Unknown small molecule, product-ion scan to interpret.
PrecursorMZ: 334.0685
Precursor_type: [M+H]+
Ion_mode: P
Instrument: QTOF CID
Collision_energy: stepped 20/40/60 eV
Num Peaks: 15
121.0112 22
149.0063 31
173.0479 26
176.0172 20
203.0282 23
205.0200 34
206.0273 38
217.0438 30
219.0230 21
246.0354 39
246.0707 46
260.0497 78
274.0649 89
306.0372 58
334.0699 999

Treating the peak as [M+H]+ leaves a neutral of 334.0685 - 1.0073 = 333.0612 Da.
Taking C15H15N3O2S2 from the 85 candidates at 10 ppm (+2.0 ppm error, RDBE 10).
Going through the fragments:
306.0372 C13H12N3O2S2+, loss of ethylene (C2H4)
274.0649 C13H12N3O2S+, loss of C2H4S
260.0497 C12H10N3O2S+, loss of C3H6S
246.0707 C12H12N3OS+, loss of C3H4OS
217.0438 C11H9N2OS+, loss of C4H7NOS
Correct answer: O=C1COc2ccc(-c3csc(N4CCSCC4)n3)cc2N1 with formula C15H15N3O2S2
